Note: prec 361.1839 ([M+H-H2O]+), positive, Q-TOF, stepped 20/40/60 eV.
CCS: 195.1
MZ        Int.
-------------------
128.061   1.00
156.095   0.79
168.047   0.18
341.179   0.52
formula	C19H24F2N4O2
precursor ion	C19H23F2N4O+
fragments	341.179 C19H22FN4O+, 128.061 C5H7FN3+
smiles	Cc1cccc(CC2(O)CCN(C(=O)Nc3cnn(C)c3C(F)F)CC2)c1
name	N-[5-(difluoromethyl)-1-methyl-1H-pyrazol-4-yl]-4-hydroxy-4-[(3-methylphenyl)methyl]piperidine-1-carboxamide
